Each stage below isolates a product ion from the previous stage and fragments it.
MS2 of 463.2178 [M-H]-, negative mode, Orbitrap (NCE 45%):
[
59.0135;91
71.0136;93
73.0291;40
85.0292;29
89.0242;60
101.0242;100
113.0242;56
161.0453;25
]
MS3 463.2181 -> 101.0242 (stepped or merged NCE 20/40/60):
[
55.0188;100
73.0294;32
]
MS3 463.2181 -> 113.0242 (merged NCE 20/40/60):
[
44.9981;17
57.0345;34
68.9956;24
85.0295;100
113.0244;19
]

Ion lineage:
C21H35O11- -(C17H30O8)-> C4H5O3-
C21H35O11- -(C16H30O8)-> C5H5O3-
1. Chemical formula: C21H36O11
2. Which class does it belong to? Carbohydrates and carbohydrate conjugates
3. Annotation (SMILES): CC12CCC(C(OC3OC(COC4OCC(O)(CO)C4O)C(O)C(O)C3O)C1)C(C)(C)O2
